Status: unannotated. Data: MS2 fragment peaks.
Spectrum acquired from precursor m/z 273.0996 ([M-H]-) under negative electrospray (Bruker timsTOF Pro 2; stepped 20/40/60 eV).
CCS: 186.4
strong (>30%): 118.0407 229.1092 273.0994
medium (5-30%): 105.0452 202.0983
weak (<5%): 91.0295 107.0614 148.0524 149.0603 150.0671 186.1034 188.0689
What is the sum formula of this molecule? C13H14N4O3. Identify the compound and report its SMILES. n1cc(C(=O)N2CCCCC2C(=O)O)n2ncccc12. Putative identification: 1-{imidazo[1,2-b]pyridazine-3-carbonyl}piperidine-2-carboxylic acid.
